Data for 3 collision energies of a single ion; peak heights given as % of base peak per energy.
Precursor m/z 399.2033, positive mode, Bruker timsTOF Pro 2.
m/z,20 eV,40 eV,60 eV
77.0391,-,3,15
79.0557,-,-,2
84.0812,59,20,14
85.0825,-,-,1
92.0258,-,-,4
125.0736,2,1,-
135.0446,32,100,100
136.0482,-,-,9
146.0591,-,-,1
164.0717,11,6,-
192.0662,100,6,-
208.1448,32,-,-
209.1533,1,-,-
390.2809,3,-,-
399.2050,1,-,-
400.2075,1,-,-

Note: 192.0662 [C10H10NO3+] is the top peak at low CE, replaced by 135.0446 [C8H7O2+] once the energy is high.
adduct	[M+H]+
fragments	208.1448 C11H18N3O+; 192.0662 C10H10NO3+; 164.0717 C9H10NO2+; 135.0446 C8H7O2+; 84.0812 C5H10N+; 77.0391 C6H5+
formula	C21H26N4O4
smiles	COc1ccccc1C(=O)NCC(=O)N1CCCCC1c1nnc(C2CCC2)o1
